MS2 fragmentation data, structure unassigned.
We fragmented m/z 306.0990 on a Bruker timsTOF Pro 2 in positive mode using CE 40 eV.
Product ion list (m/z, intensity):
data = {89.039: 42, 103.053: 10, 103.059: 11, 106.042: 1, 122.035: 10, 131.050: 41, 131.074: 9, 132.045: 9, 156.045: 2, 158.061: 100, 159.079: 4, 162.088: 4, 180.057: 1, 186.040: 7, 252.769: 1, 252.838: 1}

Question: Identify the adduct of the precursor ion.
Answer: [M+H]+
Question: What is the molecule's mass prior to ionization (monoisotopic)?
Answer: 305.0913
Question: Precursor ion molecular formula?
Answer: C16H12N5O2+
Question: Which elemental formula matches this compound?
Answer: C16H11N5O2
Question: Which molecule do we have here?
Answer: 2-methyl-3-[3-(pyrimidin-4-yl)-1,2,4-oxadiazol-5-yl]-1,2-dihydroisoquinolin-1-one
Question: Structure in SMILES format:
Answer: n1ccc(-c2noc(-c3cc4ccccc4c(=O)n3C)n2)nc1
